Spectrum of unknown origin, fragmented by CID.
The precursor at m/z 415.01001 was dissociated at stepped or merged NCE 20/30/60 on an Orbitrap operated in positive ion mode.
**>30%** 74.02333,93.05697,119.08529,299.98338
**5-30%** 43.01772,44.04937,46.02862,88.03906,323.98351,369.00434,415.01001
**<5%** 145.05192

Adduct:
[M+H]+
Monoisotopic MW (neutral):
414.0027
Which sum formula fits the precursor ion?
C16H14BrF2N2O4+
Which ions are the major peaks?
299.98338 C12H9BrF2NO+, 93.05697 C6H7N+, 88.03906 C3H6NO2+, 74.02333 C2H4NO2+, 44.04937 C2H6N+
Deduce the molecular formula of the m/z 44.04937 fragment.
C2H6N+
Anyone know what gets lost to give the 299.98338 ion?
C4H5NO3
What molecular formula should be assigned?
C16H13BrF2N2O4
Index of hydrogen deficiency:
10
Which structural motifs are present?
carboxylic acid, amide, primary amine, benzene ring, aryl fluoride, aryl bromide
Putative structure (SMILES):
NC(CC(=O)Nc1ccc(Oc2cc(F)c(F)cc2Br)cc1)C(=O)O
